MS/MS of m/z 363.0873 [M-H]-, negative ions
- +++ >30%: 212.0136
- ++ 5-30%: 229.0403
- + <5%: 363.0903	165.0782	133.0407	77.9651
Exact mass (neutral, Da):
364.0954
What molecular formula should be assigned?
C14H16N6O4S
Formula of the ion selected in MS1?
C14H15N6O4S-
Interpreted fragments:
229.0403 C7H9N4O3S-, 212.0136 C7H6N3O3S-, 77.9651 NO2S-
Rings/DBs:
10
Functional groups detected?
sulfonamide, benzene ring, imidazole
What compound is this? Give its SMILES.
O=c1[nH]c2ccc(S(=O)(=O)NCc3nc(C4CCCO4)n[nH]3)cc2[nH]1
Which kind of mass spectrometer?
Orbitrap ID-X
Which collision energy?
30% (normalized)
